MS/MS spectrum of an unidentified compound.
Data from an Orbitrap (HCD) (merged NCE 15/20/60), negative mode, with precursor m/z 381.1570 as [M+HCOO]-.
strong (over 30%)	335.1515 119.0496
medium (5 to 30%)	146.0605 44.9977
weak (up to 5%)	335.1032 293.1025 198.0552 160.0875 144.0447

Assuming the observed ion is [M+HCOO]-, M is 381.1570 - 44.9982 = 336.1588 Da.
23 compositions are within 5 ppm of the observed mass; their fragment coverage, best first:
C14H21ClN8 +3.1 ppm, 100%
C19H20N4O2 +0.5 ppm, 99%
C12H20N10S -1.5 ppm, 99%
C16H21FN4O3 -2.9 ppm, 99%
Tied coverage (C19H20N4O2 / C14H21ClN8). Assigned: C19H20N4O2 | +0.5 ppm | RDBE 12
Given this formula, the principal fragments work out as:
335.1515 C19H19N4O2-, loss of formic acid from the adduct (CH2O2)
146.0605 C9H8NO-, loss of C11H13N3O3
119.0496 C8H7O-, loss of C12H14N4O3
Candidate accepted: CC(C)n1ncc2cc(C(=O)N3CCc4ccc(O)cc4C3)cnc21, C19H20N4O2.
Alternative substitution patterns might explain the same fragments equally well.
